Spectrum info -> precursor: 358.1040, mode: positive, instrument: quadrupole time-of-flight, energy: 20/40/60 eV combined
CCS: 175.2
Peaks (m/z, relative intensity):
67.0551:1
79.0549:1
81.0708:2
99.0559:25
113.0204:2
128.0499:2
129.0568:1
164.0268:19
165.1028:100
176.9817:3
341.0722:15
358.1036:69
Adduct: [M+H]+
Formula: C15H17F2N3O3S
Rdbe: 8
Smiles: S(=O)(=O)(NC1CCC(Cc2nnc(C)o2)C1)c1cc(F)ccc1F
